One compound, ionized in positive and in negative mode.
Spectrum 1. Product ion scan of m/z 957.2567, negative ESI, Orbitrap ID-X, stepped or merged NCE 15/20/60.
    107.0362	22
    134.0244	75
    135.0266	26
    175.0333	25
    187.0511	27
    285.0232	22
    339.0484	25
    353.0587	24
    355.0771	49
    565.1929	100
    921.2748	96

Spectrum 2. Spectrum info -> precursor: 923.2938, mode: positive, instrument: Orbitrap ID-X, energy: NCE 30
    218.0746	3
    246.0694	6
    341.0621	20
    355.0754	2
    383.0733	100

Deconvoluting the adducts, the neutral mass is 922.2873 from 957.2567 as [M+Cl]-, 922.2865 from 923.2938 as [M+H]+.
What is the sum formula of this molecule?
C46H47ClN8O9S
Product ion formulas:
from the [M+H]+ precursor, 341.0621 C17H14ClN4S+
Which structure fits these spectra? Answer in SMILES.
Cc1sc2c(c1C)C(c1ccc(Cl)cc1)=NC(CC(=O)Nc1ccc(OCCOCCOCCOCCNc3cccc4c3C(=O)N(C3CCC(=O)NC3=O)C4=O)cc1)c1nnc(C)n1-2
